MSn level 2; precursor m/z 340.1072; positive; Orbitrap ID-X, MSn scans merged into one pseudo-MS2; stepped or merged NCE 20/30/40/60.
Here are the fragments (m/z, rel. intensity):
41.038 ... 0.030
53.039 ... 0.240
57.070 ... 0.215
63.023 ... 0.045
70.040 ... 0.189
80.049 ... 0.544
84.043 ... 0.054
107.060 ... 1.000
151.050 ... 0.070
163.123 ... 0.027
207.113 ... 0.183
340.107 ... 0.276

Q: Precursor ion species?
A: [M+H]+
Q: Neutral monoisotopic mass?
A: 339.1001
Q: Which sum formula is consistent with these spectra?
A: C13H17N5O4S
Q: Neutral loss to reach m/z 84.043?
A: C11H14NO4S
Q: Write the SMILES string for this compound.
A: CCCCOC(=O)Nc1ccc(S(=O)(=O)Nn2cnnc2)cc1
